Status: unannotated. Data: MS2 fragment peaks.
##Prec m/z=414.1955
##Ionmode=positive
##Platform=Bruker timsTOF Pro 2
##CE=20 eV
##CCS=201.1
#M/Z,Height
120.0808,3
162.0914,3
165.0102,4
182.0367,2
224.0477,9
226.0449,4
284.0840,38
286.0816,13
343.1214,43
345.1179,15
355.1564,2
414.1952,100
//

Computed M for [M+H]+: 414.1955 - 1.0073 = 413.1882
Taking C23H28ClN3O2 from the 97 candidates at 10 ppm (+2.9 ppm error, RDBE 11).
Main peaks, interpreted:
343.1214 C19H20ClN2O2+, loss of pyrrolidine (C4H9N)
284.0840 C17H15ClNO+, loss of C6H14N2O
224.0477 C11H11ClNO2+, loss of C12H18N2
165.0102 C9H6ClO+, loss of C14H23N3O
Matched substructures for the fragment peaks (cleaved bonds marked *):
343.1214 *C(CNC(=O)CC(NC(C)=O)c1ccc(Cl)cc1)c1ccccc1
284.0840 *C(CNC(=O)CC(*)c1ccc(Cl)cc1)c1ccccc1
224.0477 *C(=O)CC(NC(C)=O)c1ccc(Cl)cc1
165.0102 *C(=O)CC(*)c1ccc(Cl)cc1
Note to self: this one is N(C(C)=O)C(CC(=O)NCC(c1ccccc1)N1CCCC1)c1ccc(Cl)cc1, C23H28ClN3O2.
